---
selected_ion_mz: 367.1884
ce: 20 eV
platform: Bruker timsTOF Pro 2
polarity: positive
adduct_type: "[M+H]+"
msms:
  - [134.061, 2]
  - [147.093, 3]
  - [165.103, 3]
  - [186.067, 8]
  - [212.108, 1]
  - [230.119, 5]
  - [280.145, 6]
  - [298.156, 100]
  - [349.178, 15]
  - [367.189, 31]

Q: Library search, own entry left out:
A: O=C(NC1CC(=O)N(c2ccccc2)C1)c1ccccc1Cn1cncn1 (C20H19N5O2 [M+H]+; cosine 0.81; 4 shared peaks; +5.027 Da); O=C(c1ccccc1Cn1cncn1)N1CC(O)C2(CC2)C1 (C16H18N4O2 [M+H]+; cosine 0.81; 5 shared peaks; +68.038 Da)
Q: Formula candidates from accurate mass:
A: C13H28Cl2N8 (-0.8 ppm), C19H22N6O2 (+1.9 ppm), C17H32FO3PS (+4.8 ppm), C17H21F3N6 (+8.6 ppm); 60 CHNOPSFCl formulas within 10 ppm
Q: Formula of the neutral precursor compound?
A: C19H22N6O2
Q: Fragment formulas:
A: 349.178 C19H21N6O+, 298.156 C17H20N3O2+, 280.145 C17H18N3O+, 230.119 C14H16NO2+, 186.067 C10H8N3O+, 147.093 C9H11N2+
Q: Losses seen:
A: H2O (water) to 349.178
Q: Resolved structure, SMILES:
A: O=C(NC1CC(Cn2cccn2)CC1O)c1ccccc1Cn1cncn1
Q: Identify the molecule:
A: rac-N-[(1R,2R)-2-hydroxy-4-[(1H-pyrazol-1-yl)methyl]cyclopentyl]-2-[(1H-1,2,4-triazol-1-yl)methyl]benzamide
